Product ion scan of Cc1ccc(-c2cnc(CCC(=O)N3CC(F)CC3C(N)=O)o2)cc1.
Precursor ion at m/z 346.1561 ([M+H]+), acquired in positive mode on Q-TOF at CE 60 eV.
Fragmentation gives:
91.055 12
115.055 18 C6H8FO+
117.071 100
119.050 9
131.086 5
172.076 15 C8H11FNO2+
